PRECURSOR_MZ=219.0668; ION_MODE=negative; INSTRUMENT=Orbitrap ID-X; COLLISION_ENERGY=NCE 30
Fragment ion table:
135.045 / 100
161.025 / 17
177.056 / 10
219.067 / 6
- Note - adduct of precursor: [M-H]-
- Neutral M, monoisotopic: 220.0736
- Which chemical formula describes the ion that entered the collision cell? C12H11O4-
- Which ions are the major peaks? 177.056 C10H9O3-; 135.045 C8H7O2-
- Peak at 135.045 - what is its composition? C8H7O2-
- Fragment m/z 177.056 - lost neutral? C2H2O
- What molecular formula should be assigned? C12H12O4
- Index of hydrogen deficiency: 7
- Class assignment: Phenols
- Which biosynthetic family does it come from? Shikimates and Phenylpropanoids; Diarylheptanoids; Linear diarylheptanoids
- Contained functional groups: ketone; phenol; benzene ring
- Name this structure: hispolon
- Molecular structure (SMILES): CC(=O)C=C(O)C=Cc1ccc(O)c(O)c1
